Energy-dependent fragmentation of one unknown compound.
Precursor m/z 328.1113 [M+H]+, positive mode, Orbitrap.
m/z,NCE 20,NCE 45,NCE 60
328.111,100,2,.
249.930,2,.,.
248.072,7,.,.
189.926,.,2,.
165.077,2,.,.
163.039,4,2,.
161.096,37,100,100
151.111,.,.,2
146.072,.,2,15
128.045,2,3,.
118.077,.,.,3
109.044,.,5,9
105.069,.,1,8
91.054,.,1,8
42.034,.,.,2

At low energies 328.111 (C17H18N3O2S+) dominates the spectrum; 161.096 (C11H13O+) does so at high energies.
Assign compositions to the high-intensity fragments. 161.096 C11H13O+. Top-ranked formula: C17H17N3O2S. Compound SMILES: CC(C)(C)c1ccc(C(=O)Nc2nnc(-c3ccco3)s2)cc1.
